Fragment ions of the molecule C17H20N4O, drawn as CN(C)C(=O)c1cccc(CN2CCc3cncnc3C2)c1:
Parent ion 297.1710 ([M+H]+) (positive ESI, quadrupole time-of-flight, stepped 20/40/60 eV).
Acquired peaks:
<peaks>
mz:65.0389, h:4
mz:91.0550, h:58
mz:107.0607, h:2
mz:119.0501, h:100
mz:134.0722, h:6
mz:135.0804, h:11
mz:162.0928, h:15
mz:252.1136, h:13
mz:297.1718, h:47
</peaks>
